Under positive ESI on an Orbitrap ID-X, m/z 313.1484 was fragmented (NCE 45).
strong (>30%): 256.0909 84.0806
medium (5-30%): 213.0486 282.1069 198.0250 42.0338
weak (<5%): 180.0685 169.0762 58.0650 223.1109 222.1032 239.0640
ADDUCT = [M+H]+
FORMULA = C17H20N4S
GROUPS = tertiary amine; aniline nitrogen; benzene ring; piperazine; thiophene
SMILES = Cc1cc2c(s1)Nc1ccccc1N=C2N1CCN(C)CC1
NAME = olanzapine
